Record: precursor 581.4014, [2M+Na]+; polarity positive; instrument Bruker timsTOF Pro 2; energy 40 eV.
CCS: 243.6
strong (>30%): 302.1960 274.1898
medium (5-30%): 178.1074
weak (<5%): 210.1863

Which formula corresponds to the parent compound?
C14H25N5O
Putative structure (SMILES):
CC(C)N(CCc1nn[nH]n1)C(=O)C1C(C)(C)C1(C)C
Proposed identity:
2,2,3,3-tetramethyl-N-(propan-2-yl)-N-[2-(2H-1,2,3,4-tetrazol-5-yl)ethyl]cyclopropane-1-carboxamide
